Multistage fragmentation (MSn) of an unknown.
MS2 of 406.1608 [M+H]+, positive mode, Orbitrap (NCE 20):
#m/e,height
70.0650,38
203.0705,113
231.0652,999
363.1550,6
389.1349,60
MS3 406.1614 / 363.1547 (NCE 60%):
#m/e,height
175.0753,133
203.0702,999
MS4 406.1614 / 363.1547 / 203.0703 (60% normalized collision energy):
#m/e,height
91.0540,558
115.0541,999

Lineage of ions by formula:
C19H24N3O7+, minus CHNO gives C18H23N2O6+, minus C6H12N2O3 gives C12H11O3+
Q: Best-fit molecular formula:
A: C19H23N3O7
Q: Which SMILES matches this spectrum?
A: C(CNC(N)=O)CC(NC(=O)Cc1c(C)c2c(O)cc(C)cc2oc1=O)C(=O)O
Q: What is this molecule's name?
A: EiM07-28518
